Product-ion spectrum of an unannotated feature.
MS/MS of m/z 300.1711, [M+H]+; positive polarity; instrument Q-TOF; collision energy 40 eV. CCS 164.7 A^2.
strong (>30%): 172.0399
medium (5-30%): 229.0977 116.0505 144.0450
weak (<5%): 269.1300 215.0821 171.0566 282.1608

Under [M+H]+, neutral M equals 300.1711 - 1.0073 = 299.1638 Da.
With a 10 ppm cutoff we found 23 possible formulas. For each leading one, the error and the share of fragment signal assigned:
C10H21N9S -0.8 ppm, 93%
C8H23FN7O2P +1.1 ppm, 91%
C17H21N3O2 +1.5 ppm, 100%
C12H22ClN7 +4.4 ppm, 90%
Second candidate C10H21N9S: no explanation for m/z 282.1608. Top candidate C17H21N3O2: C17H20N3O+.
C17H21N3O2 (+1.5 ppm, RDBE 9) gives the best fit to the product ions.
Fragment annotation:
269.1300 C16H17N2O2+, loss of methylamine (CH5N)
229.0977 C13H13N2O2+, loss of C4H9N
172.0399 C10H6NO2+, loss of C7H16N2
144.0450 C9H6NO+, loss of C8H16N2O
116.0505 C8H6N+, loss of C9H16N2O2
The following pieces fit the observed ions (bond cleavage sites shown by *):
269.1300 *CCN(CC(*)(C)C)C(=O)c1cccc2ccc(O)nc12
229.0977 *CCN(C*)C(=O)c1cccc2ccc(O)nc12
172.0399 *C(=O)c1cccc2ccc(O)nc12
144.0450 *c1cccc2ccc(O)nc12
The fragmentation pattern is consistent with CN1CCN(C(=O)c2cccc3ccc(O)nc23)CC1(C)C, formula C17H21N3O2.
